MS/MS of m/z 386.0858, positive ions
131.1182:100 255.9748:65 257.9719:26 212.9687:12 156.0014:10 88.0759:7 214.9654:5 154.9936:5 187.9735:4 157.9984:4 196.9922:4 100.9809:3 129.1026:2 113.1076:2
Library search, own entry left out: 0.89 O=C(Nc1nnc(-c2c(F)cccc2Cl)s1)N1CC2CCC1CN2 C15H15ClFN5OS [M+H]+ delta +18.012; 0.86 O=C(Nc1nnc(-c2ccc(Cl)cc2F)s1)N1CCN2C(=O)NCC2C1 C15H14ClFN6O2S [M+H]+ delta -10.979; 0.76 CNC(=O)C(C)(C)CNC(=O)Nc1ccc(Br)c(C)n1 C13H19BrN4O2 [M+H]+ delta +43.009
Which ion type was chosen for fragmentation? [M+H]+
Which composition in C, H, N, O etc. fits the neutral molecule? C15H17ClFN5O2S
Enter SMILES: O=C(Nc1nnc(-c2c(F)cccc2Cl)s1)N1CCN(CCO)CC1
MS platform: Bruker timsTOF Pro 2
CE: 40 eV
Collision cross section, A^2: 195.7
